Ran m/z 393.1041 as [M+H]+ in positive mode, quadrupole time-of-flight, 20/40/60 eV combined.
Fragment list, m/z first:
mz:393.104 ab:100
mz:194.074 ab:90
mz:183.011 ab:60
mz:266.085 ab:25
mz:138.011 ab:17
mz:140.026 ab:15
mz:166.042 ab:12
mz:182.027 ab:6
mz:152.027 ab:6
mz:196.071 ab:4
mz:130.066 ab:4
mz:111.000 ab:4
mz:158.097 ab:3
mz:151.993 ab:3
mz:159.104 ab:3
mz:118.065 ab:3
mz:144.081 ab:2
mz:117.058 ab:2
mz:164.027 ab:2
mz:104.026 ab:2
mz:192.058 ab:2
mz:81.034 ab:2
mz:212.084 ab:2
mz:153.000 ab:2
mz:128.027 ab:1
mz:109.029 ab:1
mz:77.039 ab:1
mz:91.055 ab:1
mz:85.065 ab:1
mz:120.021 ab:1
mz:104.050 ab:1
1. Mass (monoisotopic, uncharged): 392.0961
2. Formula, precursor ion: C19H22ClN2O3S+
3. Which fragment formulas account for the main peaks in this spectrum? 266.085 C13H16NO3S+, 194.074 C11H13ClN+, 183.011 C8H7O3S+, 182.027 C8H8NO2S+, 166.042 C9H9ClN+, 152.027 C8H7ClN+, 140.026 C7H7ClN+, 138.011 C7H5ClN+
4. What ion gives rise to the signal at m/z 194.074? C11H13ClN+
5. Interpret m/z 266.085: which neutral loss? C6H6ClN
6. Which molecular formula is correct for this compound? C19H21ClN2O3S
7. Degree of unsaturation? 10
8. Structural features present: amide, aniline nitrogen, benzene ring, piperidine, aryl chloride
9. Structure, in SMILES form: CS(=O)(=O)c1ccccc1C(=O)NC1CCCN(c2ccccc2Cl)C1
